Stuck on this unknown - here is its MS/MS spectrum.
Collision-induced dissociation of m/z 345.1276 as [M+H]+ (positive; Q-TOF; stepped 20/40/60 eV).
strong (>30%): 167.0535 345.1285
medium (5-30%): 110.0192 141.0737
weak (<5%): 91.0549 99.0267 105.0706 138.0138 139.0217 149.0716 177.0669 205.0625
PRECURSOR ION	C18H21N2O3S+
FRAGMENTS	167.0535 C9H11OS+, 149.0716 C8H9N2O+, 141.0737 C8H13S+, 138.0138 C7H6OS+, 110.0192 C6H6S+
FORMULA	C18H20N2O3S
GROUPS	amide, lactam, benzene ring, thiophene
SMILES	CCCc1cc(C(=O)Nc2ccc3c(c2)NC(=O)C(C)O3)sc1C
